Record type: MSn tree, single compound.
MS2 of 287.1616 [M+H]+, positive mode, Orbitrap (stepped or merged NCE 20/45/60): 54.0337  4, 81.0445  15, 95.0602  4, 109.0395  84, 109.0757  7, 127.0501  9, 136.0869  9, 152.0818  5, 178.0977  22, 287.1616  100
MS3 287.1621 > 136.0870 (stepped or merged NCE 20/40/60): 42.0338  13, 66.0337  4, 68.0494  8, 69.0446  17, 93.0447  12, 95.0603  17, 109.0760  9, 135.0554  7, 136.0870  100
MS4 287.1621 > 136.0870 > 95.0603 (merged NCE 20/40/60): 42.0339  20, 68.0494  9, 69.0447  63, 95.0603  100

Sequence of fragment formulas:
C14H19N6O+ -(C7H9N3O)-> C7H10N3+ -(C2H3N)-> C5H7N2+
{"formula": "C14H18N6O", "smiles": "Cc1nccc(N2CCN(C(=O)c3cncn3C)CC2)n1"}
